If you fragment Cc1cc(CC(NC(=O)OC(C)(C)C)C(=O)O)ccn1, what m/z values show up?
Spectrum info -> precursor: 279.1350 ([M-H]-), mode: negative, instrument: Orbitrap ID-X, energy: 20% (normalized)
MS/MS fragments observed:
205.061:74 "C10H9N2O3-", 162.055:100 "C9H8NO2-", 118.066:6 "C8H8N-", 106.066:3 "C7H8N-", 41.998:5 "CNO-"
